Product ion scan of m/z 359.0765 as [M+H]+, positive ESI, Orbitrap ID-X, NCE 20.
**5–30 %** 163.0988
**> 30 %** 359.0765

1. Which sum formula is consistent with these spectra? C16H14ClF3N2O2
2. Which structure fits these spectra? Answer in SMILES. FC(F)(F)c1cnc(Oc2ccc(N3CCOCC3)cc2)c(Cl)c1
